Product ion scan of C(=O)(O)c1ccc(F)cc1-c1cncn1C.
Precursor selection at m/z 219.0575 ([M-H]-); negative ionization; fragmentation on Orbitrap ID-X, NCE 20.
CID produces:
tall, > 30 %: 175.0675 [C10H8FN2-], 173.0520 [C10H6FN2-], 155.0615 [C10H7N2-] | medium, 5–30 %: 219.0574 [C11H8FN2O2-], 111.0252 [C6H4FO-], 95.0302 [C6H4F-]
